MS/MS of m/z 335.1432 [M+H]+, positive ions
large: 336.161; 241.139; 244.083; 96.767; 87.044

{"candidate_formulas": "C7H18ClF3N10 (+0.8 ppm), C17H22N2O3S (+2.4 ppm), C14H20F6O2 (-2.5 ppm), C13H21F2N4O2P (-3.3 ppm), C19H20F2O3 (-6.4 ppm); 63 CHNOPSFCl formulas within 10 ppm", "formula": "C17H22N2O3S", "fragments": "241.139 C12H21N2OS+", "smiles": "Cc1csc(=O)n1CCC(=O)N1CCC(C)CC1c1ccco1", "instrument": "Bruker timsTOF Pro 2", "collision_energy": "20 eV", "ccs": "266.1"}
